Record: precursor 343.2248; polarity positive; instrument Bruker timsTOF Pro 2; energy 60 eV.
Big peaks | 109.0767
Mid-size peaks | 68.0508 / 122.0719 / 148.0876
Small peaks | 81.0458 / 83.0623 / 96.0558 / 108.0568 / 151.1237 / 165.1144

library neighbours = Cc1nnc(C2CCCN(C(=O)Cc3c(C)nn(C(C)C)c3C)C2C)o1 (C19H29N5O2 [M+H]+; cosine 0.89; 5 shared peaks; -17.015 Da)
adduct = [M+H]+
formula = C18H26N6O
fragments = 148.0876 C8H10N3+; 122.0719 C6H8N3+; 109.0767 C6H9N2+
smiles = Cc1nn(C(C)C)c(C)c1CC(=O)N1CCN(c2cccnn2)CC1
